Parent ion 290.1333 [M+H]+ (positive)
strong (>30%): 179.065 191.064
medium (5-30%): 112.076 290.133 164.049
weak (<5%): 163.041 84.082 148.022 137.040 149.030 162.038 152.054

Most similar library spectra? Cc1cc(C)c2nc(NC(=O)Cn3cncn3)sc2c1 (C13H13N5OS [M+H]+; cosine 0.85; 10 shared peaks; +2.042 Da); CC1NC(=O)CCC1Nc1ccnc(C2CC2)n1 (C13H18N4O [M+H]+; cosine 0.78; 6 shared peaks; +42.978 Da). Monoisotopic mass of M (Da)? 289.1249. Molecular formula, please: C15H19N3OS. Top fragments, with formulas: 191.064 C10H11N2S+; 179.065 C9H11N2S+; 112.076 C6H10NO+. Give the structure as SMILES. Cc1ccc2sc(NCC3CCCNC3=O)nc2c1C. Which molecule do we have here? 3-{[(4,5-dimethyl-1,3-benzothiazol-2-yl)amino]methyl}piperidin-2-one. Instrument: Bruker timsTOF Pro 2. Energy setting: stepped 20/40/60 eV.
